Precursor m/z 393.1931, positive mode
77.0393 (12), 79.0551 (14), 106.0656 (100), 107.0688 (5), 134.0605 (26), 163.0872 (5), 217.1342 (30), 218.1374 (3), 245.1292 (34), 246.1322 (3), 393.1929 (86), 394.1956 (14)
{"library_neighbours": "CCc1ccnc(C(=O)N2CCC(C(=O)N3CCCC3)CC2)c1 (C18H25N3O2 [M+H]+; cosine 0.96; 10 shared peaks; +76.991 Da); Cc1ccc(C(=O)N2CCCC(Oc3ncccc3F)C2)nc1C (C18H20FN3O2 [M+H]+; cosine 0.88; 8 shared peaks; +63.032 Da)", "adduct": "[M+H]+", "formula": "C22H24N4O3", "fragments": "245.1292 C14H17N2O2+, 217.1342 C13H17N2O+, 163.0872 C9H11N2O+, 134.0605 C8H8NO+, 106.0656 C7H8N+, 79.0551 C6H7+, 77.0393 C6H5+", "name": "6-{4-[3-(2-methoxyphenyl)-1,2,4-oxadiazol-5-yl]piperidine-1-carbonyl}-2,3-dimethylpyridine", "smiles": "COc1ccccc1-c1noc(C2CCN(C(=O)c3ccc(C)c(C)n3)CC2)n1", "instrument": "Bruker timsTOF Pro 2", "collision_energy": "20/40/60 eV combined", "ccs": "184.2"}
